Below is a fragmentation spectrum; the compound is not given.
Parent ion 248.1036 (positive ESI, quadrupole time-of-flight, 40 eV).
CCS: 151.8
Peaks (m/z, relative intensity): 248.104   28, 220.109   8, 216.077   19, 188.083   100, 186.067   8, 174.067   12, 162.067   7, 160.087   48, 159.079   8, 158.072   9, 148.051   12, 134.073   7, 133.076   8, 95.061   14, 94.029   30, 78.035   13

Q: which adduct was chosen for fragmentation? [M+H]+
Neutral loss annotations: CO (carbon monoxide) to 220.109; CH4O (methanol) to 216.077; C3H6O2 (C3H6O2 (methyl acetate or propionic acid)) to 174.067
Based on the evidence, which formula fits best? C12H13N3O3
Which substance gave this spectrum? methyl 3-(furan-3-yl)-5H,6H,7H,8H-[1,2,4]triazolo[4,3-a]pyridine-6-carboxylate
Molecular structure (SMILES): COC(=O)C1CCc2nnc(-c3ccoc3)n2C1
